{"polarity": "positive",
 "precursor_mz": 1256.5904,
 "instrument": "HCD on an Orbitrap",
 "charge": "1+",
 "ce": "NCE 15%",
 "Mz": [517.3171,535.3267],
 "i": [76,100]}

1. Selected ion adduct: [M+NH4]+
2. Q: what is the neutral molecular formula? C57H90O29
3. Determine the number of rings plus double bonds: 13
4. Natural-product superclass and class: Terpenoids > Triterpenoids > Oleanane triterpenoids
5. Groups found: carboxylic acid; ester; alcohol; glycoside
6. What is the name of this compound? Platyconic acid A
7. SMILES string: CC1OC(OC2C(OC(=O)C34CCC(C)(C)CC3C3=CCC5C6(C)CC(O)C(OC7OC(CO)C(O)C(O)C7O)C(CO)(C(=O)O)C6CCC5(C)C3(C)CC4O)OCC(O)C2O)C(O)C(O)C1OC1OCC(O)C(OC2OCC(O)(CO)C2O)C1O
8. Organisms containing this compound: Platycodon grandiflorus
